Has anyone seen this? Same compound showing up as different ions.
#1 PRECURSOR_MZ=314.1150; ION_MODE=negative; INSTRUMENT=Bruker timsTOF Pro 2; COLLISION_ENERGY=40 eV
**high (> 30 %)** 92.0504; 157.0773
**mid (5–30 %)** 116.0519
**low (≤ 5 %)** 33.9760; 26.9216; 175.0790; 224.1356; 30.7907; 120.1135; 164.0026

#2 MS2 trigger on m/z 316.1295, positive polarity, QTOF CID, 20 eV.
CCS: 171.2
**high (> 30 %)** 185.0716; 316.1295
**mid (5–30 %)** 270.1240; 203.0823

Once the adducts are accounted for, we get 315.1223 from 314.1150 as [M-H]-; 315.1222 from 316.1295 as [M+H]+.
Give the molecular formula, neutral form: C16H17N3O4
Main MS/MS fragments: from the [M+H]+ precursor, 270.1240 C15H16N3O2+, 185.0716 C11H9N2O+
Proposed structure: Cc1cc(C(=O)N2CCOC(C(=O)O)C2)nn1-c1ccccc1
